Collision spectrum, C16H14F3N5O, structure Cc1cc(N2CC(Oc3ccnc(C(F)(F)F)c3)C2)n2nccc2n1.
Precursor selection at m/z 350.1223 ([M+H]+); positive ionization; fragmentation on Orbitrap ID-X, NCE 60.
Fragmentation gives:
{"peaks": [[66.033, 9, "C4H4N+"], [93.044, 7], [108.055, 5], [119.060, 11, "C7H7N2+"], [132.055, 14, "C7H6N3+"], [134.071, 14, "C7H8N3+"], [149.082, 6, "C7H9N4+"], [160.087, 8, "C9H10N3+"], [161.082, 100, "C8H9N4+"], [172.087, 4, "C10H10N3+"], [182.041, 7, "C9H6F2NO+"], [187.098, 19, "C10H11N4+"]]}
